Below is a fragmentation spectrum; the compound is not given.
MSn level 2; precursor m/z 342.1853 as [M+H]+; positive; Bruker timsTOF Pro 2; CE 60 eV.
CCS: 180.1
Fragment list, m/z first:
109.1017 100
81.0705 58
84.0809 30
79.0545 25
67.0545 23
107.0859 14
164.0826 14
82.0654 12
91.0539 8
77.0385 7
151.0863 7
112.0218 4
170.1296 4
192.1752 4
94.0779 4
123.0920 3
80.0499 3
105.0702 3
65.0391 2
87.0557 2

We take [M+H]+, so the intact neutral weighs 342.1853 - 1.0073 = 341.1780 Da.
Mass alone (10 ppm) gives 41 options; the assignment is C16H27N3O3S, error +2.1 ppm, RDBE 5.
Main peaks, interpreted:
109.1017 C8H13+, loss of C8H15N3O3S
84.0809 C5H10N+, loss of C11H18N2O3S; tetrahydropyridinium (piperidine type)
81.0705 C6H9+, loss of C10H19N3O3S
79.0545 C6H7+, loss of C10H21N3O3S
67.0545 C5H7+, loss of C11H21N3O3S
Pieces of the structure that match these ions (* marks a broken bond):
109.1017 *CC12CCC(CC1)C2
84.0809 *C1CCCN(*)C1
It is 1-[1-({bicyclo[2.2.1]heptan-1-yl}methanesulfonyl)piperidin-3-yl]imidazolidin-2-one, C16H27N3O3S; SMILES string O=C1NCCN1C1CCCN(S(=O)(=O)CC23CCC(CC2)C3)C1.
